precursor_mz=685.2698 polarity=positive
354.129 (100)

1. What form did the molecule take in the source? [2M+Na]+
2. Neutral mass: 331.1395
3. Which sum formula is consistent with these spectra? C16H20F3NO3
4. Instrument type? Bruker timsTOF Pro 2
5. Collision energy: 20/40/60 eV combined
6. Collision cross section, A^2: 270.9
